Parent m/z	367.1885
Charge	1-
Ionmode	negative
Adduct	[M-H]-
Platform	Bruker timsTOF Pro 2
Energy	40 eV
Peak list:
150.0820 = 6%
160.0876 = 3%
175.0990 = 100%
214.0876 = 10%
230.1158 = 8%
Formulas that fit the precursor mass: C19H24N6O2 (-0.8 ppm), C21H30F2OS (-7.5 ppm), C23H28O4 (-8.1 ppm), C16H27F3N2O4 (+9.5 ppm); 51 CHNOPSFCl formulas within 10 ppm. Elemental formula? C19H24N6O2. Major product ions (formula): 175.0990 C9H11N4-, 160.0876 C9H10N3-. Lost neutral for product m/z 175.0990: C10H12N2O2. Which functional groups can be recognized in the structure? amide, pyridine. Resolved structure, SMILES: CC(C)c1nnc2ccc(NC(=O)CCc3nc(C4CCCC4)no3)cn12. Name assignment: 3-(3-cyclopentyl-1,2,4-oxadiazol-5-yl)-N-[3-(propan-2-yl)-[1,2,4]triazolo[4,3-a]pyridin-6-yl]propanamide.
